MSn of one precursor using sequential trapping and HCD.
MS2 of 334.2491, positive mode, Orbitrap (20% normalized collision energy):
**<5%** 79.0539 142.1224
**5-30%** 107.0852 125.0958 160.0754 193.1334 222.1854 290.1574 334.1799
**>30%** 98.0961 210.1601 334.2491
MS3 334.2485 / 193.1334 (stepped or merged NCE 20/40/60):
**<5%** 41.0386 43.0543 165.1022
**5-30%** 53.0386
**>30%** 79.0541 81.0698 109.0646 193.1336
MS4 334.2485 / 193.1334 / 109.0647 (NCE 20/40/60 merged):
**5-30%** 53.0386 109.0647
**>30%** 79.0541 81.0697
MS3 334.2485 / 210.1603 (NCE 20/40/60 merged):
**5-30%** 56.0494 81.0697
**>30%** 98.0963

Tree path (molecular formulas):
C19H32N3O2+, minus C8H15NO gives C11H17N2O+, minus C4H8N2 gives C7H9O+
C19H32N3O2+, minus C8H12O gives C11H20N3O+
Ion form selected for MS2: [M+H]+. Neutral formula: C19H31N3O2. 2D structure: CC(C)c1noc(C2(NC(=O)CCC3CCCC3)CCCCC2)n1.
